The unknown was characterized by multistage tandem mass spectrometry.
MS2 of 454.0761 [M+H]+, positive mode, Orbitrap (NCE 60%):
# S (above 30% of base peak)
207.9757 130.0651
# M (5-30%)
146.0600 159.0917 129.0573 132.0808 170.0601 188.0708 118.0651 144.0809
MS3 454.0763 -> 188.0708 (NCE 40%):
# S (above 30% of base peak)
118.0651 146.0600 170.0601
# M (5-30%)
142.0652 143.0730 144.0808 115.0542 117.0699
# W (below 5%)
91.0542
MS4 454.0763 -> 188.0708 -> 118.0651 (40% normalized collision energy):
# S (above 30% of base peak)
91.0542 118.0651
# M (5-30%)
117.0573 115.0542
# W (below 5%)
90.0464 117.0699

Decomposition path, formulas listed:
C22H21BrN3O3+ -(C11H11BrN2O)-> C11H10NO2+ -(C3H2O2)-> C8H8N+
Molecular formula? C22H20BrN3O3
SMILES: O=C(CCn1ccc2ccc(Br)cc21)NC(Cc1c[nH]c2ccccc12)C(=O)O
